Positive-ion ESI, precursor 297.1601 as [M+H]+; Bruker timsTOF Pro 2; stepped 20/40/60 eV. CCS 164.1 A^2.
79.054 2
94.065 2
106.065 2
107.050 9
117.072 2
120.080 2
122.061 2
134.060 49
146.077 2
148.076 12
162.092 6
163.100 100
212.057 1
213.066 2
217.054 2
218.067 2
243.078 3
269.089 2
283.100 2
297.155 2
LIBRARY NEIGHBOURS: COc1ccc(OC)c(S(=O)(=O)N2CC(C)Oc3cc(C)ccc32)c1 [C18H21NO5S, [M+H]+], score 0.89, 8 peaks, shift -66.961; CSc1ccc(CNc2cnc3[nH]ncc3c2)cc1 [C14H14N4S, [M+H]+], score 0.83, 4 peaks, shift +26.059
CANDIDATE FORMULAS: C10H22ClFN6O (+0.2 ppm), C18H20N2O2 (+1.2 ppm), C12H26Cl2N4 (-2.1 ppm), C13H26FO4P (-8.3 ppm), C14H26ClFO3 (-8.9 ppm); 24 CHNOPSFCl formulas within 10 ppm
FORMULA: C18H20N2O2
FRAGMENTS: 163.100 C10H13NO+; 162.092 C10H12NO+; 148.076 C9H10NO+; 134.060 C8H8NO+; 107.050 C7H7O+
SMILES: Cc1ccc2c(c1)OC(C)CN2Cc1ccc(C(N)=O)cc1
